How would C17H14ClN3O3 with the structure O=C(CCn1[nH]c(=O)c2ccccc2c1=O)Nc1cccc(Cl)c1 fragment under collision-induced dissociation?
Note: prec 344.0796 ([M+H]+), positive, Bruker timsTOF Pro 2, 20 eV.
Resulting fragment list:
- major: 217.0612
- moderate: 163.0504 / 175.0506
- minor: 182.0370
